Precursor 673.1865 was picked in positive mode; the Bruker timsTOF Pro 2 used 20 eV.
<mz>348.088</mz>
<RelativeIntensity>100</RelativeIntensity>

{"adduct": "[2M+Na]+", "formula": "C15H19NO5S", "fragments": "348.088 C15H19NNaO5S+"}
